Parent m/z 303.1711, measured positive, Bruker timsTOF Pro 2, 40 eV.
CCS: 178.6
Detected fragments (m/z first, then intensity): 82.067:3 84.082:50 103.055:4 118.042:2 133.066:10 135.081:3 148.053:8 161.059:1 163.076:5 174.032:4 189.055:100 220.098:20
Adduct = [M+H]+
Formula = C17H22N2O3
Smiles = c1ccc(OC)c2oc(C(=O)N(C)C3CCNCC3)c(C)c12
Name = 7-methoxy-N,3-dimethyl-N-(piperidin-4-yl)-1-benzofuran-2-carboxamide
